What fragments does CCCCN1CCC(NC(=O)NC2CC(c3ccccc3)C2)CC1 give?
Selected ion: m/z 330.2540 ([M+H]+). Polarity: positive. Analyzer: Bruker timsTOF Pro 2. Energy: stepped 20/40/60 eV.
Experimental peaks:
strong (>30%): 98.0970 [C6H12N+] 140.1438 [C9H18N+] 157.1704 [C9H21N2+] 183.1496 [C10H19N2O+] 330.2547 [C20H32N3O+]
medium (5-30%): 84.0813 [C5H10N+] 91.0547 [C7H7+]
weak (<5%): 70.0659 [C4H8N+] 96.0813 [C6H10N+] 131.0860 [C10H11+] 138.1285 [C9H16N+]
Collision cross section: 193.2
